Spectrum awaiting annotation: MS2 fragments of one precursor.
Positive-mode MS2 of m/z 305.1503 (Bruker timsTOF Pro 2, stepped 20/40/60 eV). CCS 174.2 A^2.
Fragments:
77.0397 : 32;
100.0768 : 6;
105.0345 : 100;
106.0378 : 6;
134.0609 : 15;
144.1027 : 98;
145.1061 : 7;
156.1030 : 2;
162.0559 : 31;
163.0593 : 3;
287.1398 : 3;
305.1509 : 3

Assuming [M+H]+, subtracting the adduct gives 305.1503 - 1.0073 = 304.1430 Da for the neutral.
Note: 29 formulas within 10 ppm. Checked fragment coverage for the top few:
C9H20N8O2S +0.1 ppm, 87%
C16H20N2O4 +2.4 ppm, 97%
C10H21N6O3P +5.7 ppm, 87%
C9H17FN8O3 +7.4 ppm, 87%
C11H18F2N6O2 -9.6 ppm, 84%
Taking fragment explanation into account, C16H20N2O4 ranks highest (+2.4 ppm; RDBE 8).
Fragment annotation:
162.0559 C9H8NO2+, loss of C7H13NO2
144.1027 C7H14NO2+, loss of C9H7NO2
134.0609 C8H8NO+, loss of C8H13NO3
105.0345 C7H5O+, loss of C9H16N2O3; benzoyl
100.0768 C5H10NO+, loss of C11H11NO3; methylene-morpholinium
77.0397 C6H5+, loss of C10H16N2O4; phenyl
Formula C16H20N2O4 - structure C1CN(C(=O)CNC(=O)c2ccccc2)C2CCOCC2O1.
